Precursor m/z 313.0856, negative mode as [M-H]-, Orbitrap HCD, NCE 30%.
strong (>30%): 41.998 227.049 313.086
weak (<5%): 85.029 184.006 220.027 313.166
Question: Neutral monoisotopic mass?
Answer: 314.0936
Question: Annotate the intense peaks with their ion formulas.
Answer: 227.049 C9H11N2O3S-, 85.029 C4H5O2-, 41.998 CNO-
Question: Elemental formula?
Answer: C13H18N2O5S
Question: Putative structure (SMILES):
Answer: CC(CNC(=O)c1cccc(S(=O)(=O)N(C)C)c1)C(=O)O
